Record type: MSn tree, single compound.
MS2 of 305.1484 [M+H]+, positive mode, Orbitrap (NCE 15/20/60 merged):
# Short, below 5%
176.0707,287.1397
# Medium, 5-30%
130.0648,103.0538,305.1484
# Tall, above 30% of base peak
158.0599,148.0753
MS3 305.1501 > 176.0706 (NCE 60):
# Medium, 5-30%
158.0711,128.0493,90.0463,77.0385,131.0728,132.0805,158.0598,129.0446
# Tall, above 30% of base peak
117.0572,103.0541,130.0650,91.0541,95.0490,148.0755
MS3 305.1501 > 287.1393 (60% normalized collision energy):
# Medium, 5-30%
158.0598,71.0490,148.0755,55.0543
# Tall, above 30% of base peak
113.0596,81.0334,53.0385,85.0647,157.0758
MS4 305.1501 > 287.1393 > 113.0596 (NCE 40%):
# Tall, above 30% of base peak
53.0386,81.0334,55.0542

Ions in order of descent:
C16H21N2O4+ -(H2O)-> C16H19N2O3+ -(C10H10N2O)-> C6H9O2+
- What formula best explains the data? C16H20N2O4
- What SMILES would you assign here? COCC(C)(CC(=O)O)NC(=O)c1cccc2c1ccn2C
